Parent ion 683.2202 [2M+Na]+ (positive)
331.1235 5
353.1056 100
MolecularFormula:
C16H18N4O2S
Which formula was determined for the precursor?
C32H36N8NaO4S2+
Compute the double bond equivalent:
10
MS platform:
Bruker timsTOF Pro 2
CE:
40 eV
CCS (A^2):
261.8
